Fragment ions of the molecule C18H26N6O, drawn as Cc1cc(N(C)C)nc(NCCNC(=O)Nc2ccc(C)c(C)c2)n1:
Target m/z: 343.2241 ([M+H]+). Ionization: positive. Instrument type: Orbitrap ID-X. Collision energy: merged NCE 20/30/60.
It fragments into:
44.0496 = 6.6 (C2H6N+)
120.0807 = 2.8 (C8H10N+)
137.0947 = 2.6 (C7H11N3+)
153.1134 = 8.1 (C7H13N4+)
154.0975 = 4.7
179.0928 = 3.0 (C8H11N4O+)
179.1291 = 64.1 (C9H15N4+)
191.1179 = 9.6 (C11H15N2O+)
196.1557 = 39.3 (C9H18N5+)
222.1350 = 100.0 (C10H16N5O+)
343.2236 = 56.8 (C18H27N6O+)
